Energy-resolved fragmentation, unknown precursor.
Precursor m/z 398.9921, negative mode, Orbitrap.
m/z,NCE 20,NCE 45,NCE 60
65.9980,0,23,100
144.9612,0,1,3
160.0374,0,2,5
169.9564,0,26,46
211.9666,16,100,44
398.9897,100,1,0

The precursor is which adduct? [M-H]-
Assign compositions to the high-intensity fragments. 211.9666 C9H4Cl2NO-; 65.9980 C3NO-
Based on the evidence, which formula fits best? C17H9Cl2F3N2O2
In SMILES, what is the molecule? Clc1cc(Cl)cc(C(O)=C(C#N)C(=O)Nc2ccc(C(F)(F)F)cc2)c1
Which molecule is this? TPC2-A1-N
